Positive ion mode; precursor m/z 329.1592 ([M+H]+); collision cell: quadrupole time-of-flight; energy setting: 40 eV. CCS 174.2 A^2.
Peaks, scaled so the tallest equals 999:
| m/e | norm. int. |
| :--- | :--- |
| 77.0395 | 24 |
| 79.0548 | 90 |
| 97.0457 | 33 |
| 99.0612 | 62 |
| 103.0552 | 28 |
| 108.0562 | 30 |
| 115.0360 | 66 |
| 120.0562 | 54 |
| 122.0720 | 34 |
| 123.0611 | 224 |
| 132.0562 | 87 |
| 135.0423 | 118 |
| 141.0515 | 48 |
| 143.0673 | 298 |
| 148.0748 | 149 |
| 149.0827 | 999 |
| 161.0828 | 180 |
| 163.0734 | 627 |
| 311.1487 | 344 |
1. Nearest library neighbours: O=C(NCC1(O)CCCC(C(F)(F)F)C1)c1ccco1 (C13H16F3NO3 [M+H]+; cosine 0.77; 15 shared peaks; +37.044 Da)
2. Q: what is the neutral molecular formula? C15H19F3N4O
3. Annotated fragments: 311.1487 C15H18F3N4+, 163.0734 C8H10F3+, 149.0827 C7H9N4+, 141.0515 C8H7F2+, 135.0423 C6H6F3+, 120.0562 C6H6N3+, 99.0612 C6H8F+
4. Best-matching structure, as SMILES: c1(NCC2(O)CCCC(C(F)(F)F)C2)nccn2nc(C)cc12
